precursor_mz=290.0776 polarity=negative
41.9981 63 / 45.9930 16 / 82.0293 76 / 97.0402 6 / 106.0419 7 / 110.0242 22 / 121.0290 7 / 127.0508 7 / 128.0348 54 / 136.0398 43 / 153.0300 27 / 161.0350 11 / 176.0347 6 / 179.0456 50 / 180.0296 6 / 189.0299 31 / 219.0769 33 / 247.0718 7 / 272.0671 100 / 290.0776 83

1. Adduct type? [M-H]-
2. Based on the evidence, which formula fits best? C13H13N3O5
3. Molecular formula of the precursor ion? C13H12N3O5-
4. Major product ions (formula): 272.0671 C13H10N3O4-; 219.0769 C11H11N2O3-; 189.0299 C9H5N2O3-; 179.0456 C8H7N2O3-; 153.0300 C6H5N2O3-; 136.0398 C7H6NO2-; 82.0293 C4H4NO-; 41.9981 CNO-
5. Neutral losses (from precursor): H2O (water) to 272.0671
6. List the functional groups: amide, imide, nitro, benzene ring
7. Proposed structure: Cc1c(C(=O)NC2CCC(=O)NC2=O)cccc1[N+](=O)[O-]
8. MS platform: Orbitrap ID-X
9. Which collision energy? NCE 30%
